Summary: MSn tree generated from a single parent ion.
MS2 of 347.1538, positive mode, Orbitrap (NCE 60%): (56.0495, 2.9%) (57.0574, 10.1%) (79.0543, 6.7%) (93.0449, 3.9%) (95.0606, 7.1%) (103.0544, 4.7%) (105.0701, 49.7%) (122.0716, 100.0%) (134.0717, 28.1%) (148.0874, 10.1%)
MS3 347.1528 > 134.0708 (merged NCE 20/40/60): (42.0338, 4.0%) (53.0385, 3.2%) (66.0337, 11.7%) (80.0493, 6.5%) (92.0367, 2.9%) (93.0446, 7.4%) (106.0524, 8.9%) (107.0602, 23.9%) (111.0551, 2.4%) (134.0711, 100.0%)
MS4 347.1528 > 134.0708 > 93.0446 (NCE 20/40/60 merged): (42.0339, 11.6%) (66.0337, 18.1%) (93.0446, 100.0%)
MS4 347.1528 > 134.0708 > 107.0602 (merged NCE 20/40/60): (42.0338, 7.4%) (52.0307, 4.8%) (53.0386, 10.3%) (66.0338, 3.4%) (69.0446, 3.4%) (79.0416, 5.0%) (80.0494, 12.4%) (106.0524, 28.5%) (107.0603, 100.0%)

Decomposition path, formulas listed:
C17H23N4O2S+ -(C10H15NO2S)-> C7H8N3+ -(C2H3N)-> C5H5N2+
C17H23N4O2S+ -(C10H15NO2S)-> C7H8N3+ -(CHN)-> C6H7N2+
{"adduct": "[M+H]+", "formula": "C17H22N4O2S", "smiles": "Cc1ccc(N2CC(N(C)S(=O)(=O)CCc3ccccc3)C2)nn1"}
